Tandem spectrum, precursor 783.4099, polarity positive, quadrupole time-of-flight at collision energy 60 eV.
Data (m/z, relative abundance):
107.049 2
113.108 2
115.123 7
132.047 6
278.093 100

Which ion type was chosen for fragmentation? [2M+H]+. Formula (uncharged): C22H25N5O2. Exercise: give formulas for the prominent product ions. 278.093 C16H12N3O2+; 132.047 C8H6NO+; 115.123 C6H15N2+. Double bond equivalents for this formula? 13. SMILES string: CCN1CCN(Cc2ccc(NC(=O)c3cc(-c4cccnc4)on3)cc2)CC1. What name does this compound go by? N-{4-[(4-ethylpiperazin-1-yl)methyl]phenyl}-5-(pyridin-3-yl)-1,2-oxazole-3-carboxamide.
